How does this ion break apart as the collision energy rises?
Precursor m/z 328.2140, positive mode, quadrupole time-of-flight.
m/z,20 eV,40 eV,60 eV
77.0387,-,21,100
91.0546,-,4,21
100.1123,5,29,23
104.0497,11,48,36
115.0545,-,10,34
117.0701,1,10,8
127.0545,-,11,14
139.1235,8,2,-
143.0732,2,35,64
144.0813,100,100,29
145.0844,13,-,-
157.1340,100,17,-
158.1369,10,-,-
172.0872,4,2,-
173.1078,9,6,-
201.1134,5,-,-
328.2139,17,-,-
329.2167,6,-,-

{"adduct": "[M+H]+", "fragments": "157.1340 C8H17N2O+, 100.1123 C6H14N+, 77.0387 C6H5+", "formula": "C18H25N5O", "smiles": "CC(NCC(=O)N1CCCCCC1)c1cn(-c2ccccc2)nn1"}
